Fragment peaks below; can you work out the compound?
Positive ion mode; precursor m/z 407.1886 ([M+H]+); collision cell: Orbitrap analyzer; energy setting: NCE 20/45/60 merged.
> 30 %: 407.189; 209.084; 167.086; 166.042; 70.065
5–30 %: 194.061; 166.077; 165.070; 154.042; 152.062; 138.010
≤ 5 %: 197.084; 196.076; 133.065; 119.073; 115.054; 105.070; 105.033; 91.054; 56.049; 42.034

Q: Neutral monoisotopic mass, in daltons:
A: 406.1812
Q: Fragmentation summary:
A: 209.084 C11H14ClN2+; 167.086 C13H11+; 70.065 C4H8N+
Q: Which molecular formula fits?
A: C25H27ClN2O
Q: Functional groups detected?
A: alcohol; tertiary amine; aniline nitrogen; benzene ring; piperazine; aryl chloride
Q: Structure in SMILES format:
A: OC(CN1CCN(c2cccc(Cl)c2)CC1)C(c1ccccc1)c1ccccc1
